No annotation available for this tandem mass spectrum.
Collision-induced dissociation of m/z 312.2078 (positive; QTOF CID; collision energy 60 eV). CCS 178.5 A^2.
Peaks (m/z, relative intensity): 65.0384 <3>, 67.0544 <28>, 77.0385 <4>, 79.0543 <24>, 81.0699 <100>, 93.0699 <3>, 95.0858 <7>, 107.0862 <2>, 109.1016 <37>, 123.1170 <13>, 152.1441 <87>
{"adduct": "[M+H]+", "formula": "C19H25N3O", "smiles": "CC1CC2CCCCC2N1Cc1nnc(Cc2ccccc2)o1"}
